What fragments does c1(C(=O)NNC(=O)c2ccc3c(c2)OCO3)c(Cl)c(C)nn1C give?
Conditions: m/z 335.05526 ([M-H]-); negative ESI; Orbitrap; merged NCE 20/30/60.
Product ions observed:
**S (over 30%)** 205.02467 [C9H5N2O4-] / 335.05416 [C14H12ClN4O4-] / 41.99799 [CNO-]
**M (5 to 30%)** 96.05607 / 161.03499 [C8H5N2O2-]
